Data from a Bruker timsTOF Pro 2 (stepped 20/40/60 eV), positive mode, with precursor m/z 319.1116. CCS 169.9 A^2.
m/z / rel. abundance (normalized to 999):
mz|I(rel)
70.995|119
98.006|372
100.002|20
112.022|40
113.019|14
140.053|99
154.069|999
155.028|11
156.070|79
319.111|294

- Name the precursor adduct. [M+H]+
- Deduce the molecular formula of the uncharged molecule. C16H18N2O3S
- Putative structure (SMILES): CC(C)(C)c1nc(COc2cccc3c2NC(=O)CO3)cs1
